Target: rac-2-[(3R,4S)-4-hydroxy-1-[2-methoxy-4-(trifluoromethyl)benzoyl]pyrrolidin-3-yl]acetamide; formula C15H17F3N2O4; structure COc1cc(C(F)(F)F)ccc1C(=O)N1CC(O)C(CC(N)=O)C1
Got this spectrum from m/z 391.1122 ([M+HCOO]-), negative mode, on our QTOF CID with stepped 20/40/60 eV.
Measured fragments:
- +++ [above 30% of base peak]: 345.1079 [C15H16F3N2O4-]
- ++ [5-30%]: 145.0276 [C7H4F3-],200.0327 [C9H5F3NO-],228.0288 [C10H5F3NO2-],260.0551 [C11H9F3NO3-],327.0965 [C15H14F3N2O3-]
- + [below 5%]: 284.0911 [C14H13F3NO2-]
